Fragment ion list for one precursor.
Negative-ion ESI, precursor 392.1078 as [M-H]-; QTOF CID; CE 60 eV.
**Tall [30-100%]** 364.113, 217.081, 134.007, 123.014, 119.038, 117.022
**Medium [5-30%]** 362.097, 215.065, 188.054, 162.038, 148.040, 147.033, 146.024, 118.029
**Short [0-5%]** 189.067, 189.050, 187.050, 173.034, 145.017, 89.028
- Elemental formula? C21H19N3O3S
- SMILES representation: O=C(c1ccc2c(c1)NC(=O)CO2)N1CCC(c2nc3ccccc3s2)CC1
